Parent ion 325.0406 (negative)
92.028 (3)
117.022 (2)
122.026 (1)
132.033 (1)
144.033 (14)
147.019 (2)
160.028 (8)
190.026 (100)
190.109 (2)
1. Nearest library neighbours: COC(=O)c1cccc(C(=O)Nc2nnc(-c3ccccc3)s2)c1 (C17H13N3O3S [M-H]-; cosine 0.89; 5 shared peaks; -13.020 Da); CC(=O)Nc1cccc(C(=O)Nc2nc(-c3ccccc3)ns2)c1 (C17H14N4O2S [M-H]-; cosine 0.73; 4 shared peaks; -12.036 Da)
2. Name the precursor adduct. [M-H]-
3. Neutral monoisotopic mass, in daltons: 326.0474
4. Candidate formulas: C15H10N4O3S (+1.6 ppm), C17H8F2N2O3 (-7.4 ppm), C11H13ClF6O2 (-9.0 ppm); 104 CHNOPSFCl formulas within 10 ppm
5. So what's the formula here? C15H10N4O3S
6. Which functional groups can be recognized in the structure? amide; nitro; benzene ring
7. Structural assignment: O=C(Nc1nc(-c2ccccc2)ns1)c1cccc([N+](=O)[O-])c1
8. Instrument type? Bruker timsTOF Pro 2
9. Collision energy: 40 eV
10. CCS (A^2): 174.4
